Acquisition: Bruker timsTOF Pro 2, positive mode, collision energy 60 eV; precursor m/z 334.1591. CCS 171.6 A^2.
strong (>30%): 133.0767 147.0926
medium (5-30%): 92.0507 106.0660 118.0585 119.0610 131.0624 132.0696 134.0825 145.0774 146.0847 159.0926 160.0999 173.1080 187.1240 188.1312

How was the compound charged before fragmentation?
[M+H]+
Suggest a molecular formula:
C17H23N3O2S
SMILES:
N#CCCCCS(=O)(=O)N1CCN(CC2CC2)c2ccccc21
